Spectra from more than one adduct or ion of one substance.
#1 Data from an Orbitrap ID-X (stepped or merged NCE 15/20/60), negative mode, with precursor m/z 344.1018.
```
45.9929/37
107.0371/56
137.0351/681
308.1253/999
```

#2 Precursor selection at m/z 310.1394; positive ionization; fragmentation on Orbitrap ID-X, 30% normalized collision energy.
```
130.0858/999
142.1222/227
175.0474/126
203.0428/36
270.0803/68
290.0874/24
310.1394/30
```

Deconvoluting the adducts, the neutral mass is 309.1324 from 344.1018 as [M+Cl]-, 309.1321 from 310.1394 as [M+H]+.
Formula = C14H19N3O5
Fragments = from the [M+Cl]- precursor, 308.1253 C14H18N3O5-, 137.0351 C6H5N2O2-, 45.9929 NO2-
Smiles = O=C(CCN1CC(O)CC1CO)Nc1ccccc1[N+](=O)[O-]
